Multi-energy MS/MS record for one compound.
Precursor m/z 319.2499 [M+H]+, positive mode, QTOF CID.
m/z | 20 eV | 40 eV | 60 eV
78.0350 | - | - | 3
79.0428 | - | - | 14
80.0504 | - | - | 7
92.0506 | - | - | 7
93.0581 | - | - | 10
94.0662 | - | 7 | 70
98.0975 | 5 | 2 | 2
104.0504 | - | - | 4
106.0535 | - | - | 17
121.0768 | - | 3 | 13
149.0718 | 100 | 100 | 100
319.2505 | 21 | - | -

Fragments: 149.0718 C8H9N2O+, 121.0768 C7H9N2+, 106.0535 C6H6N2+, 94.0662 C6H8N+, 93.0581 C6H7N+, 79.0428 C5H5N+
Formula: C18H30N4O
Smiles: CC(C)CN(C(=O)c1ccc(N(C)C)nc1)C1CCN(C)CC1
